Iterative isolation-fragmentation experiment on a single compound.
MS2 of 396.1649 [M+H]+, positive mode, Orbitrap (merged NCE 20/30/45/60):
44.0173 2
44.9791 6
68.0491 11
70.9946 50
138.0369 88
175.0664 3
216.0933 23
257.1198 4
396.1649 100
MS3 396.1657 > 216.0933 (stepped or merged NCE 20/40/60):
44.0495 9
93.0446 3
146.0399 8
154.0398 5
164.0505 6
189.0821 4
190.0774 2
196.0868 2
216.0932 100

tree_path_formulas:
C21H23FN5S+ -(C9H12N2S)-> C12H11FN3+
Formula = C21H22FN5S
Smiles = Fc1c(-c2ccccc2)ncnc1N1CCN(Cc2csc(C3CC3)n2)CC1
